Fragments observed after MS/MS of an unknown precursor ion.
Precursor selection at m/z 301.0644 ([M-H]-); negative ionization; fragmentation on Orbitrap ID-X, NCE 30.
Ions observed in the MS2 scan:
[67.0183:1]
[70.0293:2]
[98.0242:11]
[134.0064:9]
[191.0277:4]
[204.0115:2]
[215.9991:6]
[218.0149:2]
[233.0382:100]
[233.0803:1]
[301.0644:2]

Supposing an [M-H]- ion, M works out to 301.0644 + 1.0073 = 302.0717 Da.
Taking C15H14N2O3S from the 28 candidates at 5 ppm (-2.8 ppm error, RDBE 10).
Identify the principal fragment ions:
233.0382 C11H9N2O2S-, loss of C4H4O
191.0277 C9H7N2OS-, loss of C6H6O2
134.0064 C7H4NS-, loss of C8H9NO3
98.0242 C4H4NO2-, loss of C11H9NOS
Assigned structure CC(O)(CNC(=O)c1ccc2ncsc2c1)c1ccco1; molecular formula C15H14N2O3S.
